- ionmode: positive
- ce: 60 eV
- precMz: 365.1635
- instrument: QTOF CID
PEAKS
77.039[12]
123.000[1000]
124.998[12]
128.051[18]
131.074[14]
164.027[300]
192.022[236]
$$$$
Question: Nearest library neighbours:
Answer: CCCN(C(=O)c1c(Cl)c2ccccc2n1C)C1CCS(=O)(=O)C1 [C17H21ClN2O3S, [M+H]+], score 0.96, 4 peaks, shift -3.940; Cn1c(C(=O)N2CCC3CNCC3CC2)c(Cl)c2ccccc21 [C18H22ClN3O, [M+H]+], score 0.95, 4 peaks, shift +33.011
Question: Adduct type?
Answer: [M+H]+
Question: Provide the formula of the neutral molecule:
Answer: C19H25ClN2O3
Question: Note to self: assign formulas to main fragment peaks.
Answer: 192.022 C10H7ClNO+; 164.027 C9H7ClN+
Question: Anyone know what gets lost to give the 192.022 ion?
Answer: C9H19NO2
Question: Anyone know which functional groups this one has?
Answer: amide, alcohol, benzene ring, indole, aryl chloride
Question: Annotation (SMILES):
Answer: CCOC1CC(CO)(NC(=O)c2c(Cl)c3ccccc3n2C)C1(C)C
